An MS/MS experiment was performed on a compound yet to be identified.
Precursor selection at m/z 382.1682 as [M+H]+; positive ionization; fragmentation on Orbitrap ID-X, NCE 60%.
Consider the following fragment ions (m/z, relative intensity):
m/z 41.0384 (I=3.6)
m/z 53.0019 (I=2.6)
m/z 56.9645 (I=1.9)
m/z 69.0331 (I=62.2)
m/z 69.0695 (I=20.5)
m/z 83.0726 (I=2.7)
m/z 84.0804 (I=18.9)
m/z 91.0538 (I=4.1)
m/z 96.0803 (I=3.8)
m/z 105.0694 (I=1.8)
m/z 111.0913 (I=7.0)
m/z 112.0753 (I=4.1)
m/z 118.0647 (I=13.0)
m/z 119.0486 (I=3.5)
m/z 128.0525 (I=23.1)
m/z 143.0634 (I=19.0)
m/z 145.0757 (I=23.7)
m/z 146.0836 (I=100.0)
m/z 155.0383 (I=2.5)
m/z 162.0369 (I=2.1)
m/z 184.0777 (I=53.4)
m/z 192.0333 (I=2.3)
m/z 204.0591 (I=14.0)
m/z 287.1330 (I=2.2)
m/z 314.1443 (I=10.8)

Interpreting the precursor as [M+H]+ gives M = 382.1682 - 1.0073, i.e. 381.1609 Da.
5 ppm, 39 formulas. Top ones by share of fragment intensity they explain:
C13H28N5O4PS +2.5 ppm, 86%
C20H23N5OS -3.7 ppm, 100%
C12H24FN7O4S +3.9 ppm, 86%
Checked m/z 314.1443 again - fits C16H20N5S+ under C20H23N5OS, nothing fits under C13H28N5O4PS.
C20H23N5OS is favoured by the fragmentation data (-3.7 ppm; RDBE 12).
Peak-by-peak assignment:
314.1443 C16H20N5S+, loss of C4H4O
91.0538 C7H7+, loss of C13H17N5OS
84.0804 C5H10N+, loss of C15H14N4OS; tetrahydropyridinium (piperidine type)
69.0695 C5H9+, loss of C15H15N5OS
69.0331 C4H5O+, loss of C16H19N5S
41.0384 C3H5+, loss of C17H19N5OS
Each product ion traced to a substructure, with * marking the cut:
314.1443 *Nc1c(-c2ccc(C)cc2)nc2sc(N3CCCCC3)nn12
91.0538 *c1ccc(C)cc1
84.0804 *N1CCCCC1
69.0695 *CCCCC*
The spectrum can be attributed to N-[6-(4-METHYLPHENYL)-2-(PIPERIDIN-1-YL)IMIDAZO[2,1-B][1,3,4]THIADIAZOL-5-YL]CYCLOPROPANECARBOXAMIDE, C20H23N5OS, Cc1ccc(-c2nc3sc(N4CCCCC4)nn3c2NC(=O)C2CC2)cc1.
